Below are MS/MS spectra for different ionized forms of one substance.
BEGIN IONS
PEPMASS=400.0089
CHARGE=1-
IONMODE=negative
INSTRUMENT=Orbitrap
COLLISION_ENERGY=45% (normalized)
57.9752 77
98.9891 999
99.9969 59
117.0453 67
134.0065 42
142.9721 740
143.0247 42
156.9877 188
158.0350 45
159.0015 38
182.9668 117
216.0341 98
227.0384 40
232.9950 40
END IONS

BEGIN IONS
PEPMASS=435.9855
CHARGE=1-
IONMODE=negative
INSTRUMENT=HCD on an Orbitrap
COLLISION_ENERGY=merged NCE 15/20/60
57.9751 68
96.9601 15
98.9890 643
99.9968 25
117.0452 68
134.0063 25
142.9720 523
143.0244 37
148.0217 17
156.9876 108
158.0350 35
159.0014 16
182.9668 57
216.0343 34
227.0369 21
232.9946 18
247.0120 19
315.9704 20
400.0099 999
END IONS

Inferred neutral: 401.0162 from 400.0089 as [M-H]-; 401.0161 from 435.9855 as [M+Cl]-
Give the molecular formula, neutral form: C17H12ClN5OS2. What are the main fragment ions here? from the [M+Cl]- precursor, 216.0343 C9H6N5S-; 182.9668 C8H4ClOS-; 156.9876 C7H6ClS-; 142.9720 C6H4ClS-; 57.9751 CNS-. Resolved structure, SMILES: O=C(CSc1ccc(Cl)cc1)Nc1ccc(-c2nn3cnnc3s2)cc1. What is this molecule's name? 2-[(4-chlorophenyl)sulfanyl]-N-(4-[1,2,4]triazolo[3,4-b][1,3,4]thiadiazol-6-ylphenyl)acetamide.
